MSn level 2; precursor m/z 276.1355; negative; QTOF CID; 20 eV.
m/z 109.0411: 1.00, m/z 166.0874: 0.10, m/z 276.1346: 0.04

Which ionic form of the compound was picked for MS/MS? [M-H]-. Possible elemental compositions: C14H19N3O3 (+0.5 ppm), C11H20FN3O4 (-3.6 ppm), C9H19F4N3O2 (+5.2 ppm), C13H24ClNO3 (-6.1 ppm); 12 CHNOPSFCl formulas within 10 ppm. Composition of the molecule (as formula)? C14H19N3O3. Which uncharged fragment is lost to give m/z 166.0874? C5H6N2O. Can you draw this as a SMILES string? O=C(CNC(=O)C1CCCCC1)Nc1ncccc1O.
